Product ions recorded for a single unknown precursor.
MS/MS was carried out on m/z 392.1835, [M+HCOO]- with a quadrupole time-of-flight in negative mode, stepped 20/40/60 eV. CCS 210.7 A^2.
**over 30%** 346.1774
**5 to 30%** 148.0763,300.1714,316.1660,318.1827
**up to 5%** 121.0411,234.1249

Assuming [M+HCOO]-, what neutral mass results? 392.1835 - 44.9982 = 347.1853 Da.
Elemental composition C18H25N3O4 (+2.3 ppm, RDBE 8), picked from 34 formulas within 10 ppm.
Here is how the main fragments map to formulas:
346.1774 C18H24N3O4-, loss of formic acid from the adduct (CH2O2)
318.1827 C17H24N3O3-, loss of C2H2O3
316.1660 C17H22N3O3-, loss of C2H4O3
300.1714 C17H22N3O2-, loss of C2H4O4
234.1249 C12H16N3O2-, loss of C7H10O4
148.0763 C9H10NO-, loss of C10H16N2O5
121.0411 C6H5N2O-, loss of C13H21NO5
Assign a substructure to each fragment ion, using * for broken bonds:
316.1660 *CCCCN(CC(=O)NCc1ccc(OCC2CC2)nc1)C(*)=O
234.1249 *N(*)CC(=O)NCc1ccc(OCC2CC2)nc1
148.0763 *c1ccc(OCC2CC2)nc1
121.0411 *NCc1ccc(O*)nc1
Matched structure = N-{[6-(cyclopropylmethoxy)pyridin-3-yl]methyl}-2-(3-hydroxy-2-oxoazepan-1-yl)acetamide, C18H25N3O4, c1(CNC(=O)CN2CCCCC(O)C2=O)ccc(OCC2CC2)nc1
